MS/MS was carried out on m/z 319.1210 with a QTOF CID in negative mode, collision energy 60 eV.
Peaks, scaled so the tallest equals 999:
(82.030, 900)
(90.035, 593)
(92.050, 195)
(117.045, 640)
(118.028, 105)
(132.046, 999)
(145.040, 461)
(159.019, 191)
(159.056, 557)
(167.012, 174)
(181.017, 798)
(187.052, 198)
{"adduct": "[M-H]-", "formula": "C17H21ClN2O2", "smiles": "c1(C(=O)NCCC2=CCCCC2)cc(NC(C)=O)ccc1Cl"}
